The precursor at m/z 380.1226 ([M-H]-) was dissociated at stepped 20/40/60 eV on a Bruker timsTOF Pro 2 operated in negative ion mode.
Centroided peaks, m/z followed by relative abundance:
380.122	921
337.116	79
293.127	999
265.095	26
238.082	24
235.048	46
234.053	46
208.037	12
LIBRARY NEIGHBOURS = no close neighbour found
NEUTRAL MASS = 381.1300
FORMULA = C18H18F3N3O3
SMILES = Cn1cc(C(=O)NC(c2cccc(C(F)(F)F)c2)C2CCC2)c(=O)[nH]c1=O
